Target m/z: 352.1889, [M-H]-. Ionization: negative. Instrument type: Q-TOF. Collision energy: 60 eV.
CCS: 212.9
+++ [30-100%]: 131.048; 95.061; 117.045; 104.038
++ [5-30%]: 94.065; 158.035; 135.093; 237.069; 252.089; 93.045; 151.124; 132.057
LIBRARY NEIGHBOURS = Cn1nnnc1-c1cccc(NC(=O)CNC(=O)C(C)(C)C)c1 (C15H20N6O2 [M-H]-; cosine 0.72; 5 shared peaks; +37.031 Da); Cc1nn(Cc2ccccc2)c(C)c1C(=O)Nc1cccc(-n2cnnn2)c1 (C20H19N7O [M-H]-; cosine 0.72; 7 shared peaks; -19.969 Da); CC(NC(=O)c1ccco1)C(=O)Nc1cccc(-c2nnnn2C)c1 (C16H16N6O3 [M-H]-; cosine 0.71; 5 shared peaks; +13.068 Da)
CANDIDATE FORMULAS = C18H23N7O (-0.7 ppm), C15H32NO6P (-1.6 ppm), C20H29F2NS (-7.6 ppm), C22H27NO3 (-8.3 ppm), C13H29FN5O3P (-8.6 ppm); 33 CHNOPSFCl formulas within 10 ppm
FORMULA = C18H23N7O
FRAGMENTS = 151.124 C9H15N2-, 135.093 C8H11N2-, 104.038 C6H4N2-, 95.061 C5H7N2-, 94.065 C6H8N-, 93.045 C5H5N2-
SMILES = CCc1c(C(=O)Nc2cccc(-c3nnnn3C)c2)cnn1C(C)(C)C
